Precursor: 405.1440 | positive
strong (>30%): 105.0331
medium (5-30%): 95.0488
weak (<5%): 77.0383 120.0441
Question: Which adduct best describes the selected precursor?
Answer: [M+H]+
Question: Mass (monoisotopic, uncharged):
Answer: 404.1372
Question: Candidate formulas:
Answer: C20H24ClF3O3 (+0.3 ppm), C26H25ClS (+0.4 ppm), C13H26F2N4O4S2 (+0.9 ppm), C23H20N2O5 (-1.2 ppm); 82 CHNOPSFCl formulas within 5 ppm
Question: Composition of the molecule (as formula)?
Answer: C23H20N2O5
Question: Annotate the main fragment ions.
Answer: 105.0331 C7H5O+, 95.0488 C6H7O+
Question: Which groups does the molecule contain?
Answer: carboxylic acid, amide, phenol, benzene ring
Question: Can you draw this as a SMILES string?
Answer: O=C(O)c1ccc(NC(=O)C(Cc2ccc(O)cc2)NC(=O)c2ccccc2)cc1
Question: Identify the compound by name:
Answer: bentiromide
Question: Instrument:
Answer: Orbitrap ID-X
Question: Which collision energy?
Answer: 60% (normalized)
